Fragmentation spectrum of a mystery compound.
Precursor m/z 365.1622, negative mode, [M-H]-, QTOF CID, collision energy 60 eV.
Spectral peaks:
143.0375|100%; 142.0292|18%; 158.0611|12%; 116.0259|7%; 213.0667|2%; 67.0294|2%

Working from [M-H]-: M = 365.1622 + 1.0073 = 366.1695 Da.
Elemental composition C20H22N4O3 (+0.8 ppm, RDBE 12), picked from 65 formulas within 10 ppm.
Annotated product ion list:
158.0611 C10H8NO-, loss of C10H13N3O2
142.0292 C9H4NO-, loss of C11H17N3O2
Hence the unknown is COc1ccc2c(C(=O)NC3CC(Cn4cccn4)CC3O)ccnc2c1, corresponding to C20H22N4O3.
